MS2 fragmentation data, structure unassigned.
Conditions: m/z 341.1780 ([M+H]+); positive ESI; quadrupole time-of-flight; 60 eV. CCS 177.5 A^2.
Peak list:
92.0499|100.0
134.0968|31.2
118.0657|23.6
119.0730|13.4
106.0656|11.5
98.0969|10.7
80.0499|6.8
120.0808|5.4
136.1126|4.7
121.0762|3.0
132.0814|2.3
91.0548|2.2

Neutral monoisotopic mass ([M+H]+): 341.1780 - 1.0073 = 340.1707 Da
Q: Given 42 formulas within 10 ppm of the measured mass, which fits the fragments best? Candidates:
C21H25ClN2 +0.3 ppm, 100%
C19H21FN4O +2.3 ppm, 100%
C22H20N4 +5.7 ppm, 100%
Explained-intensity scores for C19H21FN4O and C22H20N4 are indistinguishable; the molecular formula is C19H21FN4O (+2.3 ppm, RDBE 11).
Fragment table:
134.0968 C9H12N+, loss of C10H10FN3O
120.0808 C8H10N+, loss of C11H12FN3O
118.0657 C8H8N+, loss of C11H14FN3O
106.0656 C7H8N+, loss of C12H14FN3O
98.0969 C6H12N+, loss of C13H10FN3O
92.0499 C6H6N+, loss of C13H16FN3O
80.0499 C5H6N+, loss of C14H16FN3O
Hence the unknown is CC(C)C(c1cccnc1)N(C)Cc1nc(-c2ccc(F)cc2)no1, corresponding to C19H21FN4O.
